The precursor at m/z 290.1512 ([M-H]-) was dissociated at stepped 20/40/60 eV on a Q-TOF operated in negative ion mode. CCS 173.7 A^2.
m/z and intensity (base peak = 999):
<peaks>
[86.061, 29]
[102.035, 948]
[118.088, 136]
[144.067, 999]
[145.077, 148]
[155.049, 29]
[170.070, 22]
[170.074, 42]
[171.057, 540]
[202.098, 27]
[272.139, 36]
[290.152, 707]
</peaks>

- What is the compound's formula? C15H21N3O3
- Which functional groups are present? alcohol; methoxy; nitrile; urea; benzene ring
- What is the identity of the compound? 1-[1-(3-cyanophenyl)ethyl]-3-(2-hydroxy-3-methoxy-2-methylpropyl)urea
- What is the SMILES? C(#N)c1cccc(C(C)NC(=O)NCC(C)(O)COC)c1
